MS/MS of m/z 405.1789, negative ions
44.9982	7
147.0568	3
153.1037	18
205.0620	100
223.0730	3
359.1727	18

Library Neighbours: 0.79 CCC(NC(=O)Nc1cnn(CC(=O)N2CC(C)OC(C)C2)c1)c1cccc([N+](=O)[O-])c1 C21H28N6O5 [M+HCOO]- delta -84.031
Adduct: [M+HCOO]-
Formula: C18H24N4O4
Smiles: NC(=O)COc1cccc(CNC(=O)N2CCCC2C(=O)NC2CC2)c1
Instrument: Orbitrap ID-X
Collision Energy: 20% (normalized)
